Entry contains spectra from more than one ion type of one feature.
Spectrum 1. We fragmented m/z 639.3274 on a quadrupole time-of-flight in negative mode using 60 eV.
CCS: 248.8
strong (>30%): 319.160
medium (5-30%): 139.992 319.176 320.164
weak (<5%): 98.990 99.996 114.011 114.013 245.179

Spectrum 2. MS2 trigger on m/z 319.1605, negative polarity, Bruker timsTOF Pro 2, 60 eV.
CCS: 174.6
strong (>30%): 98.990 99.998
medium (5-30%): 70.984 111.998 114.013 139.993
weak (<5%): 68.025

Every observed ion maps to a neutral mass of 320.1673 from 639.3274 as [2M-H]-; 320.1678 from 319.1605 as [M-H]-.
Formula: C16H24N4OS
Fragments: from the [M-H]- precursor, 114.013 C3H4N3S-, 111.998 C3H2N3S-, 99.998 C2H2N3S-, 98.990 C4H3OS-, 70.984 C2HNS-
Smiles: CC(NC(=O)CSc1nnc[nH]1)C12CC3CC(CC(C3)C1)C2
